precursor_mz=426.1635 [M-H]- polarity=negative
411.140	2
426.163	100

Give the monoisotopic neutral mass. 427.1707
What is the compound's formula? C23H23F2N3O3
Rings/DBs: 13
Anyone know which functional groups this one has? amide, methoxy, aniline nitrogen, benzene ring, pyridine, piperidine, aryl fluoride
Best-matching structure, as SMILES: COc1cc2nc(C(=O)N3CCCCC3)cc(Nc3ccc(F)c(F)c3)c2cc1OC
Proper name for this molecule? N-(3,4-DIFLUOROPHENYL)-6,7-DIMETHOXY-2-(PIPERIDINE-1-CARBONYL)QUINOLIN-4-AMINE
MS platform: Orbitrap ID-X
Energy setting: 20% (normalized)
